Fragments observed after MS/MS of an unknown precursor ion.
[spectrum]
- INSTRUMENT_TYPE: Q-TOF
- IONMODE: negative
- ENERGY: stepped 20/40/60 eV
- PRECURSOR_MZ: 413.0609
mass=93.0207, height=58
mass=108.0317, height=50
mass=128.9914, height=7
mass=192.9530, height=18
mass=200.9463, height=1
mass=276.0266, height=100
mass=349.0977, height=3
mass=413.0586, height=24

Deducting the [M-H]- adduct from the precursor gives 413.0609 + 1.0073 = 414.0682 Da.
285 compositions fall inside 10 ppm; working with C15H16ClFN6O3S (+1.1 ppm; RDBE 10).
Proposed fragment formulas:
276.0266 C11H12ClFNO2S-, loss of C4H3N5O
192.9530 C6H3ClFO2S-, loss of C9H12N6O
128.9914 C6H3ClF-, loss of C9H12N6O3S
108.0317 C3H2N5-, loss of C12H13ClFNO3S
Fragments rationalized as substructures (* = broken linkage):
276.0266 *C(CC(C)C)NS(=O)(=O)c1ccc(F)c(Cl)c1
192.9530 *S(=O)(=O)c1ccc(F)c(Cl)c1
128.9914 *c1ccc(F)c(Cl)c1
Hence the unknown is CC(C)CC(NS(=O)(=O)c1ccc(F)c(Cl)c1)c1nc(-c2nnc[nH]2)no1, corresponding to C15H16ClFN6O3S.
